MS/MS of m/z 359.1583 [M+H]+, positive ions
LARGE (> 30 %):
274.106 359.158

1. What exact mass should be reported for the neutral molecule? 358.1504
2. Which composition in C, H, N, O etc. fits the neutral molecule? C17H21F3N2O3
3. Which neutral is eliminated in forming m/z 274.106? C4H7NO
4. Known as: N-cyclopropyl-1-{2-[4-(trifluoromethoxy)phenoxy]ethyl}pyrrolidine-2-carboxamide
5. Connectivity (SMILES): O=C(NC1CC1)C1CCCN1CCOc1ccc(OC(F)(F)F)cc1
6. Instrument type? Bruker timsTOF Pro 2
7. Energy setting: 20 eV
8. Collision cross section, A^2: 182.8
